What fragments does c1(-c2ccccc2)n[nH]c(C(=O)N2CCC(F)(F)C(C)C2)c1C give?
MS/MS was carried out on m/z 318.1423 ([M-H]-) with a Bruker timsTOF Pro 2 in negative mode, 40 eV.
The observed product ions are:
- >30%: 157.0770 [C10H9N2-]; 251.1196 [C16H15N2O-]; 278.1309 [C17H16N3O-]
- 5-30%: 94.0664 [C6H8N-]; 120.0447 [C7H6NO-]; 184.0641 [C11H8N2O-]; 212.0830 [C12H10N3O-]; 298.1371 [C17H17FN3O-]
CCS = 177.0
